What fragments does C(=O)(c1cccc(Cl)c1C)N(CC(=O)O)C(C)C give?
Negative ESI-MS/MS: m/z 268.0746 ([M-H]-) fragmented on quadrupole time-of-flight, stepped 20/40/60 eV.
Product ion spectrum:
MINOR (≤ 5 %): 146.0612 [C9H8NO-]
MODERATE (5–30 %): 182.0378 [C9H9ClNO-], 188.1080 [C12H14NO-], 196.0899 [C11H15ClN-], 222.0688 [C12H13ClNO-]
MAJOR (> 30 %): 125.0165 [C7H6Cl-], 181.0299, 224.0847 [C12H15ClNO-], 268.0743 [C13H15ClNO3-]
Collision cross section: 162.5
